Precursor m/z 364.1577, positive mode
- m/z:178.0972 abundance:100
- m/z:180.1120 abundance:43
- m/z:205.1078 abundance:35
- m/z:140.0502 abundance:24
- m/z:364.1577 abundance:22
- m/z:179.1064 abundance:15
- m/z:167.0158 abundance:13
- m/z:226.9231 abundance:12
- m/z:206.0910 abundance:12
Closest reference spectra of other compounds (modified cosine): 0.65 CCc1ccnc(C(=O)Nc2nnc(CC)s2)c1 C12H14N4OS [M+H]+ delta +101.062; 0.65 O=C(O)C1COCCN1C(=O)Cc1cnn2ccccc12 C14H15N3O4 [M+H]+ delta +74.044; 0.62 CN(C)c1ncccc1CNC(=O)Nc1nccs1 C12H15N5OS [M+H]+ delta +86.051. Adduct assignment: [M+H]+. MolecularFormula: C17H19F2N5O2. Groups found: urea; pyridine; aryl fluoride. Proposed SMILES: CCn1nc2c(cc1=O)CN(C(=O)NC(C)c1c(F)cncc1F)CC2. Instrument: Orbitrap ID-X. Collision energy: NCE 30%.
